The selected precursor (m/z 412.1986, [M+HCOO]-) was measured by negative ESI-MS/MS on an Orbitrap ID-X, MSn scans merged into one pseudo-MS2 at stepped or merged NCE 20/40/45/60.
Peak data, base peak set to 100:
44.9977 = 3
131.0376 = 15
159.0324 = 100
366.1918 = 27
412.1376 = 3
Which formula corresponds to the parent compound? C20H25N5O2. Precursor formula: C21H26N5O4-. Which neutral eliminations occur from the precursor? CH2O2 (formic acid from the adduct) to 366.1918. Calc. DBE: 11. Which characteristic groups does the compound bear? benzene ring; pyridine. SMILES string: O=c1ccc2cc(OCCCCc3nnnn3C3CCCCC3)ccc2[nH]1. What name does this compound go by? 3,4-Dehydro Cilostazol.
